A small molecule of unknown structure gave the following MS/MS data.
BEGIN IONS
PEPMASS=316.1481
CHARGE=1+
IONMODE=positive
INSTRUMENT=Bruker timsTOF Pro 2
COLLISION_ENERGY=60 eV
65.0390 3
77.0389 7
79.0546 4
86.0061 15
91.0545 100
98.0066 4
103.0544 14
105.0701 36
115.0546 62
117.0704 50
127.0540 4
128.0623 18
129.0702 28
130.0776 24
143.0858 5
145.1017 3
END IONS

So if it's [M+H]+, the molecule itself is 316.1481 - 1.0073 = 315.1408 Da.
Accurate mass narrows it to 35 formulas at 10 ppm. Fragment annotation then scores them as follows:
C17H21N3OS +0.9 ppm, 98%
C14H22FN3O2S -2.7 ppm, 99%
C10H18FN9S +5.8 ppm, 99%
Fragment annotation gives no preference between C17H21N3OS and C10H18FN9S; C17H21N3OS is the formula (+0.9 ppm, RDBE 9).
Can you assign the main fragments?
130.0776 C10H10+, loss of C7H12N3OS
129.0702 C10H9+, loss of C7H13N3OS
128.0623 C10H8+, loss of C7H14N3OS
117.0704 C9H9+, loss of C8H13N3OS
115.0546 C9H7+, loss of C8H15N3OS
105.0701 C8H9+, loss of C9H13N3OS
91.0545 C7H7+, loss of C10H15N3OS; benzyl/tropylium
Note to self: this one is CC1CC1C(NC(=O)N(C)Cc1nccs1)c1ccccc1, C17H21N3OS.
